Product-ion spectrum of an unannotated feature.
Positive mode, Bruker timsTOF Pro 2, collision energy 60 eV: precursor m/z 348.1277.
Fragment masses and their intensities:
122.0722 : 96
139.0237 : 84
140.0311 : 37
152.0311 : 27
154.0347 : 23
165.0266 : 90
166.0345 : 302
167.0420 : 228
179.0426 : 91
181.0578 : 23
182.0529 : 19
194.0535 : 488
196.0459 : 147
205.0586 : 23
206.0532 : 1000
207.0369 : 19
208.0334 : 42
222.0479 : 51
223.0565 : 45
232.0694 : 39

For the [M+H]+ case the neutral comes to 348.1277 - 1.0073 = 347.1204 Da.
68 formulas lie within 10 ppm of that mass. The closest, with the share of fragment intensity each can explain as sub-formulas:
C11H21N7O2S2 +1.8 ppm, 100%
C14H20F2N3O3P -1.8 ppm, 100%
C16H15F2N5O2 +3.0 ppm, 100%
The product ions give C16H15F2N5O2 and C11H21N7O2S2 the same support; formula: C16H15F2N5O2 (+3.0 ppm, RDBE 11).
Major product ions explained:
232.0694 C12H8F2N3+, loss of C4H8N2O2
222.0479 C10H6F2N3O+, loss of C6H10N2O
206.0532 C10H6F2N3+, loss of C6H10N2O2
194.0535 C9H6F2N3+, loss of C7H10N2O2
179.0426 C9H5F2N2+, loss of C7H11N3O2
167.0420 C8H5F2N2+, loss of C8H11N3O2
165.0266 C8H3F2N2+, loss of C8H13N3O2
The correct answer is 6,7-difluoro-4-[(2R,4S)-4-methoxy-2-(5-methyl-1,3,4-oxadiazol-2-yl)pyrrolidin-1-yl]quinazoline, C16H15F2N5O2, SMILES COC1CC(c2nnc(C)o2)N(c2ncnc3cc(F)c(F)cc23)C1.
